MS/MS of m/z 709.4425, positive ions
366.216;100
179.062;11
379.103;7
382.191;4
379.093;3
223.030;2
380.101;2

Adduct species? [2M+Na]+
Formula: C20H29N3O2
Calculated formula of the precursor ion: C40H58N6NaO4+
Substructures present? amide; aniline nitrogen; benzene ring
Which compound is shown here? 1-{[methyl(4-methylcyclohexyl)carbamoyl]methyl}-1,2,3,4-tetrahydroquinoline-5-carboxamide
Write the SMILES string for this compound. C(=O)(CN1CCCc2c(C(N)=O)cccc21)N(C)C1CCC(C)CC1
Which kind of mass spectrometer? Bruker timsTOF Pro 2
CE: 20/40/60 eV combined
Collision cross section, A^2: 266.1
